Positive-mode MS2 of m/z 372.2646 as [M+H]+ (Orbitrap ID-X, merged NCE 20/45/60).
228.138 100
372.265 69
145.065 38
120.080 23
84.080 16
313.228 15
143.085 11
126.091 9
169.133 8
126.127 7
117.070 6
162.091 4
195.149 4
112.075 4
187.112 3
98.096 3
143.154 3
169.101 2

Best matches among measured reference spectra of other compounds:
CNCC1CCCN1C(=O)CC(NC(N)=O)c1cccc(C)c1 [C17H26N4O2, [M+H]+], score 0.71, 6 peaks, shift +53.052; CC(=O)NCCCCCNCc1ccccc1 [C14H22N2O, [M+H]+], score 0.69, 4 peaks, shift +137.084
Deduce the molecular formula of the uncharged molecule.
C22H33N3O2
Annotated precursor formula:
C22H34N3O2+
Can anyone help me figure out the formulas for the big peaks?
228.138 C15H18NO+; 145.065 C10H9O+; 120.080 C8H10N+
Structurally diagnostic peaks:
84.080 = tetrahydropyridinium (piperidine type)
Rings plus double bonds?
8
SMILES:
CC(=O)NC(CC(=O)N1CCCC1CN1CCCCC1)c1ccc(C)cc1
